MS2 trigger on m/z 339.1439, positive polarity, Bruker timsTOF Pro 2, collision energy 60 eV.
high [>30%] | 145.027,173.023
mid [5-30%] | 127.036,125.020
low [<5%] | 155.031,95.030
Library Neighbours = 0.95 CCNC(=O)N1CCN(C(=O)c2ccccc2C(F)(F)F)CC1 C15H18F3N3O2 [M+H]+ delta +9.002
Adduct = [M+H]+
Formula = C16H17F3N4O
Precursor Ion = C16H18F3N4O+
Smiles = c1(C(=O)N2CCCC(c3n[nH]c(C)n3)C2)ccc(F)c(C(F)F)c1
Name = 1-[3-(difluoromethyl)-4-fluorobenzoyl]-3-(5-methyl-1H-1,2,4-triazol-3-yl)piperidine
